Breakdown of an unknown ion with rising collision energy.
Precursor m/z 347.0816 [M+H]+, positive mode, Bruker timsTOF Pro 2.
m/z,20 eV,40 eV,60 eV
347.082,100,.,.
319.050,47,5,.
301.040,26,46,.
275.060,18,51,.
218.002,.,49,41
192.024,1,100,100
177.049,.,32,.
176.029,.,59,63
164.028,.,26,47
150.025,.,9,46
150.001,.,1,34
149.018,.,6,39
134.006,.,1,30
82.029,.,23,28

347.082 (C15H15N4O4S+) dominates at low energy and 192.024 (C8H6N3OS+) at high energy.
FRAGMENTS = 319.050 C13H11N4O4S+, 301.040 C13H9N4O3S+, 275.060 C12H11N4O2S+, 218.002 C9H4N3O2S+, 192.024 C8H6N3OS+, 177.049 C9H9N2S+, 176.029 C8H6N3S+, 164.028 C7H6N3S+
FORMULA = C15H14N4O4S
SMILES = CCOC(=O)Nc1nc2ccc(NC(=O)c3cc(C)no3)cc2s1
